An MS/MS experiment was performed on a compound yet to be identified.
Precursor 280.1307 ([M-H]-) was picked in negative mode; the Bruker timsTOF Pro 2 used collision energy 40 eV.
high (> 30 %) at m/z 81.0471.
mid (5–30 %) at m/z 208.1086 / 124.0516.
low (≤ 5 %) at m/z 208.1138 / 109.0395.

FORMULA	C13H19N3O4
SMILES	Cn1cc(C(=O)N(CCC(=O)O)CC2CCCO2)cn1
